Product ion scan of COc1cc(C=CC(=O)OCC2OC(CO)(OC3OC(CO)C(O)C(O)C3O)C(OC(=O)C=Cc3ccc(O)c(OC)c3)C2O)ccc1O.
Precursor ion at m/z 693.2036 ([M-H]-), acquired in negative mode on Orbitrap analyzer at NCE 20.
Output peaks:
strong (>30%): 175.0400 [C10H7O3-]
medium (5-30%): 193.0504 [C10H9O4-]
weak (<5%): 517.1572 [C22H29O14-] 693.2037 [C32H37O17-]
